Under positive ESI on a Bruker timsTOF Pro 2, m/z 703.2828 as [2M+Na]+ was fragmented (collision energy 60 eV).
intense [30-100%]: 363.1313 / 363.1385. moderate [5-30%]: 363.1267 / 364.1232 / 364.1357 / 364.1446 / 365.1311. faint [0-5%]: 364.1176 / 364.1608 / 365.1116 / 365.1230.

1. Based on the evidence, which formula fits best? C16H24N2O4S
